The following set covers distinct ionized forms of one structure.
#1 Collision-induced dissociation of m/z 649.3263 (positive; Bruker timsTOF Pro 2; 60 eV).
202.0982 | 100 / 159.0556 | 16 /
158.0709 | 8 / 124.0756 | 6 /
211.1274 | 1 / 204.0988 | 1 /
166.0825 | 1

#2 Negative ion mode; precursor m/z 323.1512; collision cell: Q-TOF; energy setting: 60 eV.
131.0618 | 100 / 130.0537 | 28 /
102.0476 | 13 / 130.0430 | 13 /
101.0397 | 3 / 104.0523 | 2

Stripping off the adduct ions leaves 324.1595 from 649.3263 as [2M+H]+; 324.1585 from 323.1512 as [M-H]-.
Q: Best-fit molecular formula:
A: C18H20N4O2
Q: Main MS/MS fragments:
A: from the [2M+H]+ precursor, 202.0982 C11H12N3O+, 159.0556 C9H7N2O+, 158.0709 C9H8N3+, 124.0756 C7H10NO+
Q: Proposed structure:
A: Cc1ccc2[nH]nc(C(=O)N3CCOCC3c3cccn3C)c2c1
